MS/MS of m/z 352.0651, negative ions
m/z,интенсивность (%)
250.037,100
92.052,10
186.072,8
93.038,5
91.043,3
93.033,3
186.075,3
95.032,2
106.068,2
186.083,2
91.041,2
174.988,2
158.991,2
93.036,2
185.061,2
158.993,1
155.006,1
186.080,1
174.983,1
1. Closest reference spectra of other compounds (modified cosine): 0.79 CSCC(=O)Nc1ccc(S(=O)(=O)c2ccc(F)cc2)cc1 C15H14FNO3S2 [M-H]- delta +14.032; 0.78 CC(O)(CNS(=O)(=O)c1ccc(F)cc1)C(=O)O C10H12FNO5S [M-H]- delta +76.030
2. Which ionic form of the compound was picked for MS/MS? [M-H]-
3. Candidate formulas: C16H16FNO5S (-2.7 ppm), C19H12FNO5 (+6.9 ppm), C11H12ClN9O3 (-7.9 ppm), C14H13ClFN5O3 (+9.3 ppm); 114 CHNOPSFCl formulas within 10 ppm
4. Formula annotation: C16H16FNO5S
5. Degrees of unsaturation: 9
6. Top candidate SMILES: CC(O)CN(c1ccccc1)S(=O)(=O)c1ccc(F)c(C(=O)O)c1
7. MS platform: Bruker timsTOF Pro 2
8. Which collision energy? 40 eV
9. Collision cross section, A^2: 174.3
